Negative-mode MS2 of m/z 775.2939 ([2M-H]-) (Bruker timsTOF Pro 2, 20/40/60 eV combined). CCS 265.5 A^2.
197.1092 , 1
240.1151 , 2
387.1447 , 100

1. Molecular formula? C20H19F3N4O
2. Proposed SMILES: C1CC(Cc2nc3ccccc3[nH]2)CCN1C(=O)c1ccncc1C(F)(F)F
